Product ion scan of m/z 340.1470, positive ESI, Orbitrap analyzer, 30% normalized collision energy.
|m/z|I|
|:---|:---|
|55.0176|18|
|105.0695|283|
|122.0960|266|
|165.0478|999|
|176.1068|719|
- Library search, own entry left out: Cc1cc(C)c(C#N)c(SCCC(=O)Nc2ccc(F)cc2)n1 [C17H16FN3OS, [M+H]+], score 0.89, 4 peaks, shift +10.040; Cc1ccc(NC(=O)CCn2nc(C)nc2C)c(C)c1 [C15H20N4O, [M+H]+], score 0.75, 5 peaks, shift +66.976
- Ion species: [M+H]+
- Composition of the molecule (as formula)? C19H21N3OS
- What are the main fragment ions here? 176.1068 C11H14NO+; 165.0478 C8H9N2S+; 122.0960 C8H12N+; 105.0695 C8H9+
- Structure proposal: Cc1cc(C)c(C#N)c(SCCC(=O)NCCc2ccccc2)n1
